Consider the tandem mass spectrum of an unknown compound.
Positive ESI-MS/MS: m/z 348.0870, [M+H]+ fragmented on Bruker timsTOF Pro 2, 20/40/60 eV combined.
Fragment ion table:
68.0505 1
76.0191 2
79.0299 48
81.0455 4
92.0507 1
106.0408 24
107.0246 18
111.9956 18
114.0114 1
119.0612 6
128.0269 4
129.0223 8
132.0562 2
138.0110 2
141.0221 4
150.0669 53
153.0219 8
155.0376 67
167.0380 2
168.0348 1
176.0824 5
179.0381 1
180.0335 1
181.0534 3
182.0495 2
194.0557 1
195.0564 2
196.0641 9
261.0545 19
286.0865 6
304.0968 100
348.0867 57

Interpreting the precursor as [M+H]+ gives M = 348.0870 - 1.0073, i.e. 347.0797 Da.
Of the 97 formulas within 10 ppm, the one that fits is C15H14ClN5O3 (+3.5 ppm, RDBE 11).
The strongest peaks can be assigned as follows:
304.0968 C14H15ClN5O+, loss of carbon dioxide (CO2)
155.0376 C7H8ClN2+, loss of C8H7N3O3
150.0669 C7H8N3O+, loss of C8H7ClN2O2
106.0408 C5H4N3+, loss of C10H11ClN2O3
79.0299 C4H3N2+, loss of C11H12ClN3O3
Fragmentation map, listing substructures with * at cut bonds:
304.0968 *c1cnc(C(=O)N2CCN(c3ccc(Cl)cn3)CC2)cn1
79.0299 *c1cnc(*)cn1
Formula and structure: C15H14ClN5O3; O=C(O)c1cnc(C(=O)N2CCN(c3ccc(Cl)cn3)CC2)cn1
